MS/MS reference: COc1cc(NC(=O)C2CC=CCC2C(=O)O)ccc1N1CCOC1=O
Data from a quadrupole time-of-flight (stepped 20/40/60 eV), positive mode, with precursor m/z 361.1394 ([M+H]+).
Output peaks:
343.1292/999 <C18H19N2O5+> | 209.0928/788 <C10H13N2O3+> | 163.0871/594 <C9H11N2O+> | 207.0767/320 <C10H11N2O3+> | 79.0543/185 <C6H7+> | 135.0560/180 <C7H7N2O+> | 315.1355/105 <C17H19N2O4+> | 165.1022/102 <C9H13N2O+> | 77.0387/94 <C6H5+> | 148.0638/91 <C8H8N2O+> | 361.1399/88 <C18H21N2O6+> | 271.1454/85 <C16H19N2O2+> | 81.0702/81 <C6H9+> | 217.0982/81 <C12H13N2O2+> | 299.1399/77 <C17H19N2O3+> | 241.0979/75 <C14H13N2O2+> | 187.0508/71 <C10H7N2O2+> | 235.0720/64 <C11H11N2O4+> | 161.0354/62 <C8H5N2O2+>
Collision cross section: 189.5
